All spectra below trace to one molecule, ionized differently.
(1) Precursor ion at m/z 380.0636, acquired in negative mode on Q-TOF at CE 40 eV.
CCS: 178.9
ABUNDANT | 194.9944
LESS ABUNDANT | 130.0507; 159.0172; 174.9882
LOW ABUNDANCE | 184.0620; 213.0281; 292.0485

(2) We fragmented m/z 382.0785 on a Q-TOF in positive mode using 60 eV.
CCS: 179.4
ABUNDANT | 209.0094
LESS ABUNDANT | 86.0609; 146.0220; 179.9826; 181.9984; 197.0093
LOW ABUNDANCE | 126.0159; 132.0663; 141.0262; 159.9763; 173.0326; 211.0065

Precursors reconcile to 381.0709 from 380.0636 as [M-H]-; 381.0712 from 382.0785 as [M+H]+.
Identify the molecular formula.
C14H15ClF3N3O4
Key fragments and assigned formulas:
from the [M+H]+ precursor, 209.0094 C7H5ClF3N2+; 197.0093 C6H5ClF3N2+; 179.9826 C6H2ClF3N+; 146.0220 C6H3F3N+; 86.0609 C4H8NO+
Enter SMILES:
O=C(O)C1CN(C(=O)CCNc2ncc(C(F)(F)F)cc2Cl)CCO1
